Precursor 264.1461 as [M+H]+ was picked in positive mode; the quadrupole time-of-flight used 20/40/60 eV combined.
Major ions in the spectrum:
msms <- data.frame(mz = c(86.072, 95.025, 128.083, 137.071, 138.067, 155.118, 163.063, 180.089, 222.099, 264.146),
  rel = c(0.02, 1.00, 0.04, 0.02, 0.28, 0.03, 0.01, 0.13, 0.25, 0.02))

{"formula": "C12H17N5O2", "smiles": "Cc1nc(CN(C)C(=O)c2ccnn2C(C)C)no1"}
